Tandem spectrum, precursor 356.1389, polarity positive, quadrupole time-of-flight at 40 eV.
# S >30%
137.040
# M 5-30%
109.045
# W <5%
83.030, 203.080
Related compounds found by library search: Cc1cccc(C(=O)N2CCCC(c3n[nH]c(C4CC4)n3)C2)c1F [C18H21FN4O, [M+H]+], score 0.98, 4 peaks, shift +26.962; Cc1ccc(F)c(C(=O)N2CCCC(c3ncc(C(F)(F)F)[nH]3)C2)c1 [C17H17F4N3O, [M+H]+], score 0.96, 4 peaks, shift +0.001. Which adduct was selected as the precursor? [M+H]+. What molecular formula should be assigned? C17H17F4N3O. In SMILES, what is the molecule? Cc1ccc(C(=O)N2CCCC(c3ncc(C(F)(F)F)[nH]3)C2)cc1F.
